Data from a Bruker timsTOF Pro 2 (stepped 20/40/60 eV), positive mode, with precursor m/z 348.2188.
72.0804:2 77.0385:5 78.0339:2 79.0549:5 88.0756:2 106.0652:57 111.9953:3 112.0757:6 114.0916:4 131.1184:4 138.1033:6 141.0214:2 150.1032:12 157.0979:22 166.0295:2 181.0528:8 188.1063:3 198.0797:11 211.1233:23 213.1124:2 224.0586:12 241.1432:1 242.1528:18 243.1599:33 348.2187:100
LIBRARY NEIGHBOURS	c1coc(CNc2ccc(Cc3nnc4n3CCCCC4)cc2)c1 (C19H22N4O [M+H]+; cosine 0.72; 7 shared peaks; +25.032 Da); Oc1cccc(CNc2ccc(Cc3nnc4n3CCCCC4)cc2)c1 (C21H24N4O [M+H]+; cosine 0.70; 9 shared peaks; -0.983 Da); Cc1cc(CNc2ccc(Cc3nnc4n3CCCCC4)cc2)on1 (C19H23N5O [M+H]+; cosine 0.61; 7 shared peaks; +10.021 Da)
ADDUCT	[M+H]+
FORMULA	C21H25N5
PRECURSOR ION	C21H26N5+
FRAGMENTS	243.1599 C14H19N4+, 211.1233 C14H15N2+, 106.0652 C7H8N+
DIAGNOSTIC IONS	77.0385 = phenyl
GROUPS	aniline nitrogen, benzene ring, pyridine
NAME	N-[(4-methylpyridin-3-yl)methyl]-4-({5H,6H,7H,8H,9H-[1,2,4]triazolo[4,3-a]azepin-3-yl}methyl)aniline
SMILES	c1cc(C)c(CNc2ccc(Cc3nnc4n3CCCCC4)cc2)cn1
